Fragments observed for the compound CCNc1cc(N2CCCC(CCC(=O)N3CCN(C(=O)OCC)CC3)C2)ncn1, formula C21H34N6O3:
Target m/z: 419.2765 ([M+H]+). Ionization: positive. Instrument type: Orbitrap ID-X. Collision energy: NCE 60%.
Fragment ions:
[419.2766,23] "C21H35N6O3+"
[347.2554,125] "C18H31N6O+"
[261.1711,497] "C14H21N4O+"
[243.1605,37] "C14H19N4+"
[233.1761,42] "C13H21N4+"
[233.1400,23] "C12H17N4O+"
[217.1448,999] "C12H17N4+"
[177.1133,34] "C9H13N4+"
[173.1073,21] "C11H13N2+"
[159.1124,40] "C7H15N2O2+"
[151.0975,94] "C7H11N4+"
[149.0229,28]
[139.0975,66] "C6H11N4+"
[123.0801,27] "C8H11O+"
[113.0706,99] "C5H9N2O+"
[95.0852,45] "C7H11+"
[87.0913,85] "C4H11N2+"
